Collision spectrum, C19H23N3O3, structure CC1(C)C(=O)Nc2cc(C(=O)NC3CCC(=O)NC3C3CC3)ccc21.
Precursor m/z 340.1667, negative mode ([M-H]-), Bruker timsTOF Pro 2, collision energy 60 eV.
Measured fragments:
S [30-100%]: m/z 145.053
M [5-30%]: m/z 144.046; 159.068; 160.076; 215.082
W [0-5%]: m/z 131.038
CCS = 193.8
